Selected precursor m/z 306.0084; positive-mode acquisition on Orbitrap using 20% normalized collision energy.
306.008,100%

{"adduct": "[M+H]+", "neutral_mass": "305.0010", "formula": "C15H9Cl2NO2"}
